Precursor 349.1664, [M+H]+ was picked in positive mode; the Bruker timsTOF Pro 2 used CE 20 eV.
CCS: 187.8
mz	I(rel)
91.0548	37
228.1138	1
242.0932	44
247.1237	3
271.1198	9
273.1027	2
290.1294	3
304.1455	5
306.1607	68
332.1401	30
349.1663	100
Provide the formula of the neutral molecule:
C20H20N4O2
Top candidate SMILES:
CN(Cc1ccccc1)C(=O)Cn1cc(C(N)=O)c(-c2ccccc2)n1
